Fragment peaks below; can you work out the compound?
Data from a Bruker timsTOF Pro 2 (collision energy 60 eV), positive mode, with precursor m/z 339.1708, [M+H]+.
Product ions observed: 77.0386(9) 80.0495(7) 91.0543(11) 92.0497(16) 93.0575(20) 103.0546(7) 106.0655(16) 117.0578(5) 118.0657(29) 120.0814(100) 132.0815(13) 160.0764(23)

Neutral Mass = 338.1630
Precursor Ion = C20H23N2O3+
Fragments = 160.0764 C10H10NO+; 120.0814 C8H10N+; 118.0657 C8H8N+
Diagnostic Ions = 91.0543 = benzyl/tropylium; 77.0386 = phenyl
Formula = C20H22N2O3
Rdbe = 11
Groups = ester, amide, benzene ring, pyridine
Smiles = CC(=O)N1CCCc2cc(C(=O)OCCCc3ccncc3)ccc21
